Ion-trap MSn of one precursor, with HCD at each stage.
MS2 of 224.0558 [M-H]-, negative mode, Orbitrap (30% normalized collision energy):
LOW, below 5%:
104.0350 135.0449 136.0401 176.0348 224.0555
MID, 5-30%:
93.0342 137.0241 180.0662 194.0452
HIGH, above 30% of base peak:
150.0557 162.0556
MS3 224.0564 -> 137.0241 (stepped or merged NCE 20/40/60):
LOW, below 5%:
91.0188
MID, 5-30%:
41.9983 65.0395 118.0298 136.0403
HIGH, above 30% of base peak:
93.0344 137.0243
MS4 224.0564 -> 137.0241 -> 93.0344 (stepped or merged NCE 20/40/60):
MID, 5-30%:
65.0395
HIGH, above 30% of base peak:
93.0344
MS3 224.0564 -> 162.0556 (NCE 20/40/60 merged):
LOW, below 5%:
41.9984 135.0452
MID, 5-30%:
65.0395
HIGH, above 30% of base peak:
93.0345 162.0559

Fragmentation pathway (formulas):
C10H10NO5- -(CH2O3)-> C9H8NO2-
Q: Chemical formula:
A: C10H11NO5
Q: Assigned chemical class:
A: Benzene and substituted derivatives / Benzoic acids and derivatives
Q: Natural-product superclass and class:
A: Amino acids and Peptides; Small peptides
Q: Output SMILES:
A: O=C(NC(CO)C(=O)O)c1ccccc1O
Q: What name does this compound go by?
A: Madurastatin B2
